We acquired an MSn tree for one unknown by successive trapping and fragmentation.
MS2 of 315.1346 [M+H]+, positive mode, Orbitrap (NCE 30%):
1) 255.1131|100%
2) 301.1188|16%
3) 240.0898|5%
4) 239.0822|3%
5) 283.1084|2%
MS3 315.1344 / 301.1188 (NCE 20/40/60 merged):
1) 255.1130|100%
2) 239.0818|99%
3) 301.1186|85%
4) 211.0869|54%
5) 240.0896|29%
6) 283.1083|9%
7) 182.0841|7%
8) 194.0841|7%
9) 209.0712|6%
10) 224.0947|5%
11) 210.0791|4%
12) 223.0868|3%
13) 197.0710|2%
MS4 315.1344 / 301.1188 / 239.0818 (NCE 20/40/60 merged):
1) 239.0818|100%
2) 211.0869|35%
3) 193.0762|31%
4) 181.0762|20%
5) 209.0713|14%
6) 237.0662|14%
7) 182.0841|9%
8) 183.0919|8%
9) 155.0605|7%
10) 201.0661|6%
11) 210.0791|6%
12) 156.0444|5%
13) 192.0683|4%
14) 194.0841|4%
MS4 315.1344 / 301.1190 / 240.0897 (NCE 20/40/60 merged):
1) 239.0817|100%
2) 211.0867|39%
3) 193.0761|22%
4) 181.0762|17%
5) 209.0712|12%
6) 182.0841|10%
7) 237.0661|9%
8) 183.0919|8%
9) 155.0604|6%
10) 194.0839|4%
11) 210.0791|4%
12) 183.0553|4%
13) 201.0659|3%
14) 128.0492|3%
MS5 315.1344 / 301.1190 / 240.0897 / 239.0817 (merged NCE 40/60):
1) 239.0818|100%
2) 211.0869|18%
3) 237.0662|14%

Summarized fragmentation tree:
C17H19N2O4+, minus CH2 gives C16H17N2O4+, minus C2H6O2 gives C14H11N2O2+
C17H19N2O4+, minus CH2 gives C16H17N2O4+, minus C2H5O2 gives C14H12N2O2+, minus H gives C14H11N2O2+
1. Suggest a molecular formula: C17H18N2O4
2. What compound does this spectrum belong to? DMCM
3. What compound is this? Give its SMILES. COC(=O)c1ncc2[nH]c3cc(OC)c(OC)cc3c2c1CC
